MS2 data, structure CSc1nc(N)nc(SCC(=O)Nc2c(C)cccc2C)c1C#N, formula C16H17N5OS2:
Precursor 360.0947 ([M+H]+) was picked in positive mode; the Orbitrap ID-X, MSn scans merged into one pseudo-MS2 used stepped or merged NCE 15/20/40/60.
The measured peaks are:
peaks = [(55.029,10),(61.011,41),(74.006,8,"C2H4NS+"),(79.029,5),(83.990,5),(90.967,4),(95.990,27),(108.985,3),(123.001,8,"C5H3N2S+"),(138.012,17,"C5H4N3S+"),(156.989,5,"C5H5N2S2+"),(168.989,19,"C6H5N2S2+"),(181.984,3,"C6H4N3S2+"),(211.011,78,"C7H7N4S2+"),(239.006,100,"C8H7N4OS2+"),(360.095,6,"C16H18N5OS2+")]
